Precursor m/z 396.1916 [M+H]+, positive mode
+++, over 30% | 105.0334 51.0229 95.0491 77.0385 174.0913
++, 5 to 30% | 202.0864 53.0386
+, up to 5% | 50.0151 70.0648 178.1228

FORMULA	C22H25N3O4
FRAGMENTS	202.0864 C12H12NO2+; 174.0913 C11H12NO+; 105.0334 C7H5O+; 95.0491 C6H7O+; 77.0385 C6H5+; 53.0386 C4H5+; 51.0229 C4H3+
DIAGNOSTIC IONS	105.0334 = benzoyl, 77.0385 = phenyl
GROUPS	amide; benzene ring; piperidine; pyrrolidine; furan
SMILES	O=C(NC1CCN(C(=O)c2ccoc2)CC1)C1CCCN1C(=O)c1ccccc1
INSTRUMENT	Orbitrap ID-X, MSn scans merged into one pseudo-MS2
COLLISION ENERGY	stepped or merged NCE 20/30/40/60
